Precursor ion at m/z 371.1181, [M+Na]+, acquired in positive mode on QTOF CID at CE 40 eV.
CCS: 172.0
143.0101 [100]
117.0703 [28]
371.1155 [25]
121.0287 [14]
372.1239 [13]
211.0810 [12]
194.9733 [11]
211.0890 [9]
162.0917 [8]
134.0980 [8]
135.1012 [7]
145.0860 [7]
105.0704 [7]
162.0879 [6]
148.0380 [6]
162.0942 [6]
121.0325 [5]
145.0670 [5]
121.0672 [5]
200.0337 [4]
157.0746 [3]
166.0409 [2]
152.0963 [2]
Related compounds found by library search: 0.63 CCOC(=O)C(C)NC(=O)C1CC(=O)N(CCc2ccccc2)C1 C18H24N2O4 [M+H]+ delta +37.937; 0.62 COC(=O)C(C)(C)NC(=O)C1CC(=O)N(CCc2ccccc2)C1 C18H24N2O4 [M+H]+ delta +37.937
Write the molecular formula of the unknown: C18H18F2N2O3
Formula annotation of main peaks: 200.0337 C11H6NO3+; 162.0917 C10H12NO+; 143.0101 C7H4NaO2+; 121.0325 C7H4FN+; 121.0287 C7H5O2+; 105.0704 C8H9+
Output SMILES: C(=O)(CNC(=O)c1ccccc1OC(F)F)NCCc1ccccc1
